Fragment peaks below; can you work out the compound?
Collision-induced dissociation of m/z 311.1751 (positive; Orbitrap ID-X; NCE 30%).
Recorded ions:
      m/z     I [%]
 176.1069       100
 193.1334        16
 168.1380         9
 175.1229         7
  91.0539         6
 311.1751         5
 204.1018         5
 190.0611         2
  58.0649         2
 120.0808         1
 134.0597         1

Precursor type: [M+H]+
What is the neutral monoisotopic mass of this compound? 310.1681
Give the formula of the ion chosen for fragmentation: C19H23N2O2+
Give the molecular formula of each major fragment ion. 204.1018 C12H14NO2+; 193.1334 C11H17N2O+; 176.1069 C11H14NO+; 175.1229 C11H15N2+; 91.0539 C7H7+
Calculated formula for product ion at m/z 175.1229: C11H15N2+
Mass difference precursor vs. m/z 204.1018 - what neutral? C7H9N
Characteristic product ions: 91.0539 = benzyl/tropylium
Deduce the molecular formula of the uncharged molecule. C19H22N2O2
What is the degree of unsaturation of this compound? 10
What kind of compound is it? Benzenoids / Benzene and substituted derivatives
Which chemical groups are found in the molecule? amide; benzene ring
Which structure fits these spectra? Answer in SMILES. O=C(Cc1ccccc1)NCCCNC(=O)Cc1ccccc1
